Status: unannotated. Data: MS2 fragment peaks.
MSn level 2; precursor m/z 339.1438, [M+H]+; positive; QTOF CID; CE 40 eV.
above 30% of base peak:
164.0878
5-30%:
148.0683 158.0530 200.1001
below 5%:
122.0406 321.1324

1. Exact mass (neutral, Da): 338.1354
2. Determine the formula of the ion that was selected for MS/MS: C16H18F3N4O+
3. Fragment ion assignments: 148.0683 C5H8F2N3+; 122.0406 C7H5FN+
4. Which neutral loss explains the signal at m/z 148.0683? C11H10FNO
5. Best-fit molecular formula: C16H17F3N4O
6. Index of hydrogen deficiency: 9
7. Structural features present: lactam, benzene ring, pyrazole, aryl fluoride
8. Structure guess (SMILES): O=C1C(Nc2ccn(CC(F)F)n2)CCCN1c1ccccc1F
